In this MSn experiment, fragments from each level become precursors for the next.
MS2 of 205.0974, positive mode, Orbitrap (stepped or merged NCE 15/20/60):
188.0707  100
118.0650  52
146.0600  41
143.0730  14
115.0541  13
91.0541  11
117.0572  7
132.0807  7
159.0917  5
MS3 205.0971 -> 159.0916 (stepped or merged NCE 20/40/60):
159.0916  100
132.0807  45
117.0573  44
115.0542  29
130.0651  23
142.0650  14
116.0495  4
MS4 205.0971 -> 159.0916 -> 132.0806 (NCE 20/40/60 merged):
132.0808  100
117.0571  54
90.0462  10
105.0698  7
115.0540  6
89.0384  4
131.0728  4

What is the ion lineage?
C11H13N2O2+ -(CH2O2)-> C10H11N2+ -(CHN)-> C9H10N+
Adduct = [M+H]+
Formula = C11H12N2O2
Smiles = NC(Cc1c[nH]c2ccccc12)C(=O)O
Name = tryptophan
